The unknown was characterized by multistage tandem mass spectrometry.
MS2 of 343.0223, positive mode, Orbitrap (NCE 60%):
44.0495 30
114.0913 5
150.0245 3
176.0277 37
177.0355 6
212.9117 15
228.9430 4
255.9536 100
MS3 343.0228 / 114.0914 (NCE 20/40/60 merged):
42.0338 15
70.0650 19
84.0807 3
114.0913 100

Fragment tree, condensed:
C12H16BrN4OS+, minus C6H4BrN3S gives C6H12NO+
{"adduct": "[M+H]+", "formula": "C12H15BrN4OS", "name": "6-bromo-N-[2-(morpholin-4-yl)ethyl]thieno[3,2-d]pyrimidin-4-amine", "smiles": "Brc1cc2ncnc(NCCN3CCOCC3)c2s1"}
